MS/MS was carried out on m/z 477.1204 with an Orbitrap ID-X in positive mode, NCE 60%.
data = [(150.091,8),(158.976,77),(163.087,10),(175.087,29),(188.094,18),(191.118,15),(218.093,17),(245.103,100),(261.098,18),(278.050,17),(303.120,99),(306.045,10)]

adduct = [M+H]+
precursor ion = C21H23Cl2N6O3+
fragments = 306.045 C16H14Cl2NO+; 303.120 C13H15N6O3+; 278.050 C15H14Cl2N+; 191.118 C11H15N2O+; 158.976 C7H5Cl2+
formula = C21H22Cl2N6O3
smiles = CCN(CC)c1ccc(C=NNC(=O)c2nonc2N)c(OCc2ccc(Cl)cc2Cl)c1
